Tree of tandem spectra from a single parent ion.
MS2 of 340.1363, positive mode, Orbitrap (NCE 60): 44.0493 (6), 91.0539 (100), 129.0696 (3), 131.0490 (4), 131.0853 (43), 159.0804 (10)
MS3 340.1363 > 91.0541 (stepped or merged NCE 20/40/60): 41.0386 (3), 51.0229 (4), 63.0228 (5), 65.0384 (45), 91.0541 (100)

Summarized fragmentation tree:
C20H22NO2S+ -(C13H15NO2S)-> C7H7+
Question: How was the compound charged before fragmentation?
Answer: [M+H]+
Question: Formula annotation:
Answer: C20H21NO2S
Question: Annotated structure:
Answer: CC(Cc1cc2ccccc2o1)NC(=O)CSCc1ccccc1
